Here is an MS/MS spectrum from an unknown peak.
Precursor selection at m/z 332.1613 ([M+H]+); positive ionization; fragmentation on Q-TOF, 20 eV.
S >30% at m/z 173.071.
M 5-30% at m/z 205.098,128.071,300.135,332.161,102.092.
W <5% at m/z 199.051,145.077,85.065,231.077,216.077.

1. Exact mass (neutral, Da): 331.1532
2. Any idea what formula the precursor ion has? C17H22N3O4+
3. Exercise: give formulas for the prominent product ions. 300.135 C16H18N3O3+, 205.098 C11H13N2O2+, 199.051 C11H7N2O2+, 173.071 C10H9N2O+, 128.071 C6H10NO2+, 102.092 C5H12NO+
4. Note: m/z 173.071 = C10H9N2O+
5. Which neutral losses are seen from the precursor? CH4O (methanol) to 300.135
6. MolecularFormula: C17H21N3O4
7. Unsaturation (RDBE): 9
8. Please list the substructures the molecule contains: ester, alcohol, methoxy, urea, benzene ring, indole, pyrrolidine
9. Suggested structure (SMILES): COC(=O)c1c(NC(=O)N2CCCC2CO)c2ccccc2n1C
10. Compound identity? methyl 3-{[2-(hydroxymethyl)pyrrolidine-1-carbonyl]amino}-1-methyl-1H-indole-2-carboxylate
